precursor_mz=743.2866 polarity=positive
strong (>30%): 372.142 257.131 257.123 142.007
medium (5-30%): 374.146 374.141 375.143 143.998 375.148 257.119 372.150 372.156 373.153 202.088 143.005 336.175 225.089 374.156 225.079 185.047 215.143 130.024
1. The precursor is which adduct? [2M+H]+
2. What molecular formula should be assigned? C20H22ClN3O2
3. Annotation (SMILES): C(=O)(c1cc(Cl)cn1C)N1CCC(c2c[nH]c3ccc(OC)cc23)CC1
4. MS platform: Bruker timsTOF Pro 2
5. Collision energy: 40 eV
6. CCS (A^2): 252.4
